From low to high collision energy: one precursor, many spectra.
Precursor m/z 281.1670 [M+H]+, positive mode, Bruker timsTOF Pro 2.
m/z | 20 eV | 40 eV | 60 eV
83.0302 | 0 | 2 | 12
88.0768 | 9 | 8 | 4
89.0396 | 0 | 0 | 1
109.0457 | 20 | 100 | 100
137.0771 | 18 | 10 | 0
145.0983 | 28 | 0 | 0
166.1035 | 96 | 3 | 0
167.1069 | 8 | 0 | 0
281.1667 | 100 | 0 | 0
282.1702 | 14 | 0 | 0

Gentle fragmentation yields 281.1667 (C15H22FN2O2+) as the main ion, while stronger fragmentation makes 109.0457 (C7H6F+) the main ion.
Formula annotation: C15H21FN2O2
Identify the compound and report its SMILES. CC(Cc1ccccc1F)NCC(=O)N1CCOCC1
